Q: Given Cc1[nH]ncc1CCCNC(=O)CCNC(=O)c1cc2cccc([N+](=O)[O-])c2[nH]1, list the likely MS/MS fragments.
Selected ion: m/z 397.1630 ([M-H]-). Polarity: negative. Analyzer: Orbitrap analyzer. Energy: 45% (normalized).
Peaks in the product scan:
peak|Product m/z|I(rel)|label
1|161.0350|1.000|C8H5N2O2-
2|204.0407|0.270|C9H6N3O3-
3|41.9981|0.251|CNO-
4|131.0371|0.124|
